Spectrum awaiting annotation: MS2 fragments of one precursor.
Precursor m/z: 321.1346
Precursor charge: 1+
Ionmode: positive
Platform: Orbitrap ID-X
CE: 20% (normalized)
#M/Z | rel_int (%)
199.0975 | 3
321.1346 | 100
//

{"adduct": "[M+H]+", "precursor_ion": "C18H17N4O2+", "formula": "C18H16N4O2", "smiles": "Nc1nc(-c2ccccc2)nc(N)c1Cc1ccc2c(c1)OCO2"}
